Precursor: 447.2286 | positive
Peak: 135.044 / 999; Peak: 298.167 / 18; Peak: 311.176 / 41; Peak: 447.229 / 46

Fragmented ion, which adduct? [M+H]+. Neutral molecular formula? C27H30N2O4. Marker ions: 135.044 = methylenedioxybenzyl or methoxybenzoyl. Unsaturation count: 14. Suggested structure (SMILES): OC(COc1ccc(-c2ccccc2)cc1)CN1CCN(Cc2ccc3c(c2)OCO3)CC1. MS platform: Orbitrap ID-X. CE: NCE 30.
